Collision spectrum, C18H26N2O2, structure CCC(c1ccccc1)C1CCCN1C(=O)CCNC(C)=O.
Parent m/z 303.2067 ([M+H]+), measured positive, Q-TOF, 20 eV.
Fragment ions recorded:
114.0556 9 C5H8NO2+
190.1598 100 C13H20N+
244.1704 13 C16H22NO+
261.1968 6 C16H25N2O+
303.2073 22 C18H27N2O2+
CCS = 168.3
